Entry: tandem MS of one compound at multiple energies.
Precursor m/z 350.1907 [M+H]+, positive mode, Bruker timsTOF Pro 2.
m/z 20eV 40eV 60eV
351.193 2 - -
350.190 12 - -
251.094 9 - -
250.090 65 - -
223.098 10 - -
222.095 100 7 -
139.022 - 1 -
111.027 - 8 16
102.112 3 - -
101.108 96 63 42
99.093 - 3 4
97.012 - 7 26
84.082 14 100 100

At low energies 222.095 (C12H16NOS+) dominates the spectrum; 84.082 (C5H10N+) does so at high energies.
fragments: 250.090 C13H16NO2S+, 222.095 C12H16NOS+, 111.027 C6H7S+, 101.108 C5H13N2+, 97.012 C5H5S+, 84.082 C5H10N+
formula: C18H27N3O2S
smiles: CN1CCN(C(=O)C2(NC(=O)CCc3ccsc3)CCCC2)CC1
name: N-[1-(4-methylpiperazine-1-carbonyl)cyclopentyl]-3-(thiophen-3-yl)propanamide
